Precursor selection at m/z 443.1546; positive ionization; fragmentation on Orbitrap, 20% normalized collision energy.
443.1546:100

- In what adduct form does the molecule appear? [M+H]+
- Exact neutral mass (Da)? 442.1475
- What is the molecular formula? C22H23FN4O3S
